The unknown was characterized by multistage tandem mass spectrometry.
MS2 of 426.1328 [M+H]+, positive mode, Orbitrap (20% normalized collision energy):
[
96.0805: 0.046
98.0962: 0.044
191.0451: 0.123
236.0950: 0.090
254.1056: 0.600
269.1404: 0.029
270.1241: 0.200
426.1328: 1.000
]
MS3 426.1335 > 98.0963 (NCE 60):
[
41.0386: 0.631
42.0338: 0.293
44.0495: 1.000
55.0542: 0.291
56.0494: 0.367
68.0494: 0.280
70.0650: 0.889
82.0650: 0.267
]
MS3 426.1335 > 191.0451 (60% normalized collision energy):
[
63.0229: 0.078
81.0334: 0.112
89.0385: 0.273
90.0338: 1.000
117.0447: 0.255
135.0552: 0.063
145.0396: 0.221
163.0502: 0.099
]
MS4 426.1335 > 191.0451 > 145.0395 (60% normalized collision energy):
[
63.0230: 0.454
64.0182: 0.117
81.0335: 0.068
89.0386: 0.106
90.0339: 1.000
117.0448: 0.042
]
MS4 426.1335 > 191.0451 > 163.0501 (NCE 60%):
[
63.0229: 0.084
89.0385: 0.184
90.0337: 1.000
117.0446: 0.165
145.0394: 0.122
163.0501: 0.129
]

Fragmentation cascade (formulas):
C21H21ClN5O3+ -(C15H9ClN4O3)-> C6H12N+
formula: C21H20ClN5O3
smiles: O=C(NCC1CCCN(C(=O)c2n[nH]c3ccccc3c2=O)C1)c1ccncc1Cl
